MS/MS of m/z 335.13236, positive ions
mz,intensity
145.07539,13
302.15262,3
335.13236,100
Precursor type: [M+H]+
Assigned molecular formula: C19H18N4S
Which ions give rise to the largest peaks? 145.07539 C9H9N2+
What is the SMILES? Cc1ccc2nc(CSc3nc4c(cc3C#N)CCCC4)[nH]c2c1
Which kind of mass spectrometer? Orbitrap ID-X
Energy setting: 20% (normalized)
